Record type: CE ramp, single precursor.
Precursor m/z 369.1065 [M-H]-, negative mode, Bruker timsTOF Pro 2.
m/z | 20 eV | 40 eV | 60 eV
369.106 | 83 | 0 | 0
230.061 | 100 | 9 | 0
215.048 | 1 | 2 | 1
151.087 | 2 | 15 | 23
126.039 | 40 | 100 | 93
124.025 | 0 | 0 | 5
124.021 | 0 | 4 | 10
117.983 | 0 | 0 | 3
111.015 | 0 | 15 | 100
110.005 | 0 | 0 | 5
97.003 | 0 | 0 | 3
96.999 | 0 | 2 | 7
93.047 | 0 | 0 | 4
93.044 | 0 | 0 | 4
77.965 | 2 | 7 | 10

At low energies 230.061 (C8H12N3O3S-) dominates the spectrum; 111.015 (C5H5NS-) does so at high energies.
FORMULA: C15H22N4O3S2
SMILES: Cc1csc(C(C)CNS(=O)(=O)c2cnn(C3CCOCC3)c2)n1
